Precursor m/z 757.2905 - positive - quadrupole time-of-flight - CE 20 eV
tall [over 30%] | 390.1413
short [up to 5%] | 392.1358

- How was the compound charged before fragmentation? [2M+Na]+
- Formula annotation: C18H20F3N3O2
- Determine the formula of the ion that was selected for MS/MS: C36H40F6N6NaO4+
